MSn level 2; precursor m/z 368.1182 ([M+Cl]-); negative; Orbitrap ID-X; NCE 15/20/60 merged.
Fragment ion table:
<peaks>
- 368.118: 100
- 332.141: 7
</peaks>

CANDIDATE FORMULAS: C17H20FN3O3 (-0.2 ppm), C14H21F2N3O4 (-3.6 ppm), C12H20F5N3O2 (+3.7 ppm), C12H24ClN7S (-4.3 ppm); 22 CHNOPSFCl formulas within 5 ppm
FORMULA: C17H20FN3O3
FRAGMENTS: 332.141 C17H19FN3O3-
RDBE: 9
SMILES: n1oc(C2CC(O)C(CNC(=O)Cc3ccc(F)cc3)C2)nc1C
